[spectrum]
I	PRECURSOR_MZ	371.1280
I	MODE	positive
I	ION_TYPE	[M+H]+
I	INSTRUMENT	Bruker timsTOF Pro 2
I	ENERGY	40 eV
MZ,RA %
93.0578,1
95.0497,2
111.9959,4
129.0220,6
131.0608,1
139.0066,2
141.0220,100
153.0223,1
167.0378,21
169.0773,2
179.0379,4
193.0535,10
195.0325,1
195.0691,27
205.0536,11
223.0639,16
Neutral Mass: 370.1197
Precursor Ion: C19H20ClN4O2+
Fragments: 195.0691 C10H12ClN2+; 193.0535 C10H10ClN2+; 167.0378 C8H8ClN2+; 141.0220 C6H6ClN2+; 129.0220 C5H6ClN2+
Formula: C19H19ClN4O2
Rdbe: 12
Smiles: COc1ccccc1-c1noc(C2CCN(c3ccc(Cl)cn3)CC2)n1
